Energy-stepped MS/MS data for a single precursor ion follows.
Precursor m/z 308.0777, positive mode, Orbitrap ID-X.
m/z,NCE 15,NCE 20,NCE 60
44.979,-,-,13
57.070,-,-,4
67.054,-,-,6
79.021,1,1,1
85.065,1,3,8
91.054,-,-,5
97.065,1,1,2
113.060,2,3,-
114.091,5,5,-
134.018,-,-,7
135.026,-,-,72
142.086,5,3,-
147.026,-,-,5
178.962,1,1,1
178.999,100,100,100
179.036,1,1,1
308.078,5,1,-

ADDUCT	[M+H]+
FRAGMENTS	178.999 C9H7S2+
FORMULA	C15H17NO2S2
SMILES	O=C(NCc1cc(-c2ccsc2)cs1)C1CCOCC1
